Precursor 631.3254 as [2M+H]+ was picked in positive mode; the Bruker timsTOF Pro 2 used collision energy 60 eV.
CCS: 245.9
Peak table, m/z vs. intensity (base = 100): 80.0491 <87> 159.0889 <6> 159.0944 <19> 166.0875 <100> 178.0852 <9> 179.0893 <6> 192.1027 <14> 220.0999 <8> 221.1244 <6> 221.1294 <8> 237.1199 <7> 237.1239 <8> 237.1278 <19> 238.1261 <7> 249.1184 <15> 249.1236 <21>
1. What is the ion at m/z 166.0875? C9H12NO2+
2. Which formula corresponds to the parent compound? C17H21N3O3
3. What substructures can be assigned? lactam, methoxy, secondary amine, benzene ring
4. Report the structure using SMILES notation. COc1cc(OC)cc(N2CCC(NCc3ccc[nH]3)C2=O)c1
